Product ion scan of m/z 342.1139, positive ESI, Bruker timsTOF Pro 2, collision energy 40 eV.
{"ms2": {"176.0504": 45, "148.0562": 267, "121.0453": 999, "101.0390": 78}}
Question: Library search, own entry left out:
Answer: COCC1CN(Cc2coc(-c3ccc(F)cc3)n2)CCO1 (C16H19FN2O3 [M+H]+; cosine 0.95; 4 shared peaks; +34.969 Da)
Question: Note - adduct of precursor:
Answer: [M+H]+
Question: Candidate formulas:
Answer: C19H16FNO4 (+0.8 ppm), C19H19NO3S (-5.7 ppm), C12H21F2N3O2S2 (+6.7 ppm), C9H17ClF5N5O (+7.2 ppm); 73 CHNOPSFCl formulas within 10 ppm
Question: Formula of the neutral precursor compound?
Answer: C19H16FNO4
Question: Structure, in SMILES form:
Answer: O=C(O)CCc1ccc(OCc2coc(-c3cccc(F)c3)n2)cc1
